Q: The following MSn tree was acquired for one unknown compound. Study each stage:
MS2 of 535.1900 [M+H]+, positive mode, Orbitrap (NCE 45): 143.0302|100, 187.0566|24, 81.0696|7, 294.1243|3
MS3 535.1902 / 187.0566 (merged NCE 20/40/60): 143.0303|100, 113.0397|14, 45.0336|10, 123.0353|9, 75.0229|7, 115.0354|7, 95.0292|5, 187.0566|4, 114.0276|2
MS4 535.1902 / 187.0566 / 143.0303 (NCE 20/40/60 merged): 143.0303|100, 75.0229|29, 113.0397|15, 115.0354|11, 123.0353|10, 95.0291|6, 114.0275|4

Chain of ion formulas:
C27H25F2N6O4+, minus C18H16N6O2 gives C9H9F2O2+, minus C2H4O gives C7H5F2O+
- From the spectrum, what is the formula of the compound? C27H24F2N6O4
- Assign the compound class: Benzopyrazoles / Indazoles
- What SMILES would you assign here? COc1cnccc1Nc1nc(-c2nn(Cc3c(F)cc(OCCO)cc3F)c3ccccc23)ncc1OC
